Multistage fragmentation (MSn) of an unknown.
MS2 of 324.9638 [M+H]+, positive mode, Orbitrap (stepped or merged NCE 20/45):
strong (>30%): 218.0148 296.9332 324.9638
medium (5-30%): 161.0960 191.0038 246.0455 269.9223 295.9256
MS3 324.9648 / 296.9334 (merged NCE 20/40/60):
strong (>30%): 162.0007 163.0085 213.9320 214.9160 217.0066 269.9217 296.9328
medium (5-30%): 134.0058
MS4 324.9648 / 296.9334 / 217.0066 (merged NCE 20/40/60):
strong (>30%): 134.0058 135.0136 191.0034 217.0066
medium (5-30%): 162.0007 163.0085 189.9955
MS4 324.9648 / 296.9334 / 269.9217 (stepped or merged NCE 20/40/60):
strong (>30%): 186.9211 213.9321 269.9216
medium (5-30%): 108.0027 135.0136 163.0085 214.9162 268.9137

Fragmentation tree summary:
C12H10BrN2O2S+, minus C2H4 gives C10H6BrN2O2S+, minus BrH gives C10H5N2O2S+
C12H10BrN2O2S+, minus C2H4 gives C10H6BrN2O2S+, minus CHN gives C9H5BrNO2S+
1. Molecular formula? C12H9BrN2O2S
2. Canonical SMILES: Brc1ccc2c(sc3nc[nH]c(=O)c32)c1OCC
3. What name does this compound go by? 7-bromo-8-ethoxy[1]benzothieno[2,3-d]pyrimidin-4(3H)-one
